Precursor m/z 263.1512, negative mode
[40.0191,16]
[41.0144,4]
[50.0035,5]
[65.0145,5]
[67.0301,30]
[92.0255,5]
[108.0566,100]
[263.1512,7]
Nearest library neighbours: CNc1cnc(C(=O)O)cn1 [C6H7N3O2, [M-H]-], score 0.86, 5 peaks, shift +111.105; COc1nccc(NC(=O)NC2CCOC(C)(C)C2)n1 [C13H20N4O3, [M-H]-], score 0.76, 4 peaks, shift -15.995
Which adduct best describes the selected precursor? [M-H]-
Possible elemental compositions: C13H20N4O2 (-0.6 ppm), C13H28OS2 (+1.2 ppm), C12H24O6 (+4.5 ppm), C10H21FN4O3 (-4.9 ppm); 5 CHNOPSFCl formulas within 5 ppm
Formula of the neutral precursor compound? C13H20N4O2
Fragment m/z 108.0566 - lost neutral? C8H13NO2
What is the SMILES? c1cc(NC(=O)NC(C)C2CCOCC2)nc(C)n1
Which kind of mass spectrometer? Orbitrap ID-X, MSn scans merged into one pseudo-MS2
CE: merged NCE 15/20/40/60
